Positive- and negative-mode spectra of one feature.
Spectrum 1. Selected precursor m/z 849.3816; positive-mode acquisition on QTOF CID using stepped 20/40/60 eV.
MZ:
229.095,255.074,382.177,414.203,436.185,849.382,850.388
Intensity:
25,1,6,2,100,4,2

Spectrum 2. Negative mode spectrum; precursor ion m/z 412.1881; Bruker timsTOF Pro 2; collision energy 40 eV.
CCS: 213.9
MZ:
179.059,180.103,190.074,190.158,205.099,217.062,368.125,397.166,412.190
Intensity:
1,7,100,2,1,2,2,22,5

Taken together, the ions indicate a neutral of 413.1962 from 849.3816 as [2M+Na]+; 413.1954 from 412.1881 as [M-H]-.
1. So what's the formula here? C22H27N3O5
2. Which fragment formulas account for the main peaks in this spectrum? from the [2M+Na]+ precursor, 436.185 C22H27N3NaO5+; 382.177 C21H24N3O4+; 229.095 C11H14N2NaO2+
3. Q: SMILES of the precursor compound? CCCc1c(C(=O)Nc2ccc(OC)c(N3CCCC3=O)c2)[nH]c(C)c1C(=O)OC
4. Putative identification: methyl 5-{[4-methoxy-3-(2-oxopyrrolidin-1-yl)phenyl]carbamoyl}-2-methyl-4-propyl-1H-pyrrole-3-carboxylate
